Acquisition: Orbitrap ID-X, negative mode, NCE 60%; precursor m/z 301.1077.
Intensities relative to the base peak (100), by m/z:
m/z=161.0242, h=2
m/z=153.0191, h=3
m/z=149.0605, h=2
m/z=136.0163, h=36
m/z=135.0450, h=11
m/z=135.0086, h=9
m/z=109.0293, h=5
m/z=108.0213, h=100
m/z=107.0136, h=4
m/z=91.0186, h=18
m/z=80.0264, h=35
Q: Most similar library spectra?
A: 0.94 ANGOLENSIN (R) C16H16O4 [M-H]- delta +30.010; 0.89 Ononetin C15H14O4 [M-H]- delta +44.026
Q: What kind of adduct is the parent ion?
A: [M-H]-
Q: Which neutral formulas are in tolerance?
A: C17H18O5 (-1.5 ppm), C7H20Cl2N8O (+4.2 ppm), C18H22S2 (-4.4 ppm), C12H21F3O3S (-4.5 ppm); 22 CHNOPSFCl formulas within 5 ppm
Q: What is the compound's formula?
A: C17H18O5
Q: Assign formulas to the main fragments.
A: 136.0163 C7H4O3-, 135.0450 C8H7O2-, 135.0086 C7H3O3-, 109.0293 C6H5O2-, 108.0213 C6H4O2-, 107.0136 C6H3O2-, 91.0186 C6H3O-, 80.0264 C5H4O-
Q: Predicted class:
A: Phenylpropanoids and polyketides / Alpha-methyldeoxybenzoin flavonoids
Q: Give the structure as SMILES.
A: COc1cc(OC)cc(C(C)C(=O)c2ccc(O)cc2O)c1
